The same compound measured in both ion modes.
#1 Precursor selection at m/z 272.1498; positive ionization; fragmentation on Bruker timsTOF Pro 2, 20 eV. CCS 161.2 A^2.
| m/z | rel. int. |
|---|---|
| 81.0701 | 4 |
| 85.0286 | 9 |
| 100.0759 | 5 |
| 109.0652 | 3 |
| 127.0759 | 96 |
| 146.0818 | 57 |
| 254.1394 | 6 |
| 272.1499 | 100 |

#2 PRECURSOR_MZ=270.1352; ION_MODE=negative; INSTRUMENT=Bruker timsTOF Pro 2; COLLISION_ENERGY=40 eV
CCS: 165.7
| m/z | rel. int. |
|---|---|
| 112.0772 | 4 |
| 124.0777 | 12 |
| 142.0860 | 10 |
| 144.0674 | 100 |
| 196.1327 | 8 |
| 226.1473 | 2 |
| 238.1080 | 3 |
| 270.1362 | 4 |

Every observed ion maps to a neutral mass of 271.1425 from 272.1498 as [M+H]+, 271.1425 from 270.1352 as [M-H]-.
formula	C13H21NO5
fragments	from the [M+H]+ precursor, 254.1394 C13H20NO4+, 146.0818 C6H12NO3+, 127.0759 C7H11O2+, 100.0759 C5H10NO+, 85.0286 C4H5O2+
smiles	OC(=O)C1(OC)CCN(C(=O)CCC2CCCO2)C1
